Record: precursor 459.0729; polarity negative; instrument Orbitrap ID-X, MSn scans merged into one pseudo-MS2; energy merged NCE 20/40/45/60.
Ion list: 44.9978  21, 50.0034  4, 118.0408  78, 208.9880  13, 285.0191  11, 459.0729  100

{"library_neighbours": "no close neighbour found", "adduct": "[M-H]-", "candidate_formulas": "C16H18F2N6O4S2 (+0.6 ppm), C12H23ClFN8O2PS2 (+1.3 ppm), C23H21FO5S2 (-2.8 ppm), C21H15F3N4O3S (-3.3 ppm), C15H22F2N2O8S2 (+3.5 ppm); 214 CHNOPSFCl formulas within 5 ppm", "formula": "C21H15F3N4O3S", "smiles": "FC(F)(F)c1cccc(S(=O)(=O)c2ccc(CNC(=O)c3cnc4[nH]ncc4c3)cc2)c1"}
